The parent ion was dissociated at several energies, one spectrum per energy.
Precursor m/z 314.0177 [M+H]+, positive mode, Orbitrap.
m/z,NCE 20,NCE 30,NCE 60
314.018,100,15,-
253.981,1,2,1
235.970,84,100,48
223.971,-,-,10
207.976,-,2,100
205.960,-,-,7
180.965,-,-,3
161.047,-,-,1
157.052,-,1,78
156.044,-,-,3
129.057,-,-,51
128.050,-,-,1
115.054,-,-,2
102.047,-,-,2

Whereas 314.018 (C16H13BrNO+) is the most intense fragment under gentle conditions, 207.976 (C9H7BrN+) prevails under harsh ones.
FRAGMENTS	235.970 C10H7BrNO+; 223.971 C9H7BrNO+; 207.976 C9H7BrN+; 157.052 C10H7NO+; 129.057 C9H7N+
FORMULA	C16H12BrNO
SMILES	O=c1[nH]c2ccc(Br)cc2cc1Cc1ccccc1
